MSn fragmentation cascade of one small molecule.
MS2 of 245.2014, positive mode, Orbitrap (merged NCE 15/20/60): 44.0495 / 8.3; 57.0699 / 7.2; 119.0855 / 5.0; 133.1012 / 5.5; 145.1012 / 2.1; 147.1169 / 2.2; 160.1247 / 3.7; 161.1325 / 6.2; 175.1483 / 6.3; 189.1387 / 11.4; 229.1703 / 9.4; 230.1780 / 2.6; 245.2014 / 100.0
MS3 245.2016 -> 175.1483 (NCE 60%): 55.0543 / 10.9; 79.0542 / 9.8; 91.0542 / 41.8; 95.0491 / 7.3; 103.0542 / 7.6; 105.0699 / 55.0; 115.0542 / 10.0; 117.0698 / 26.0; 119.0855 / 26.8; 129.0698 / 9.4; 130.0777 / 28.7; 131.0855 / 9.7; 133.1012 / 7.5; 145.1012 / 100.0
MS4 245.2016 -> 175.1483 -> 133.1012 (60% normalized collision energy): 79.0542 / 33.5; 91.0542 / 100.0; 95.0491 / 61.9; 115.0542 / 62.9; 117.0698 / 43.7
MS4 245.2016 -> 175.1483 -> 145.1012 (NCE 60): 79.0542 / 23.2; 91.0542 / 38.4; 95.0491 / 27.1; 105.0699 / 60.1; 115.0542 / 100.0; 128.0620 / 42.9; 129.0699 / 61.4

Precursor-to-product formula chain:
C16H25N2+ -(C3H6N2)-> C13H19+ -(C3H6)-> C10H13+
C16H25N2+ -(C3H6N2)-> C13H19+ -(C2H6)-> C11H13+
Adduct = [M+H]+
Formula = C16H24N2
Smiles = C(C1=NCCN1)c1c(C)cc(C(C)(C)C)cc1C
Name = xylometazoline
